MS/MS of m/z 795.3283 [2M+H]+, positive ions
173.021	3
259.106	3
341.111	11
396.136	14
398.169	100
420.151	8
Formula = C19H22F3N3O3
Fragments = 398.169 C19H23F3N3O3+; 341.111 C16H16F3N2O3+; 173.021 C8H4F3O+
Name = 1-ethyl-4-{4-[3-(trifluoromethyl)benzoyl]piperazine-1-carbonyl}pyrrolidin-2-one
Smiles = CCN1CC(C(=O)N2CCN(C(=O)c3cccc(C(F)(F)F)c3)CC2)CC1=O
Instrument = Bruker timsTOF Pro 2
Collision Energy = 20/40/60 eV combined
Ccs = 263.5
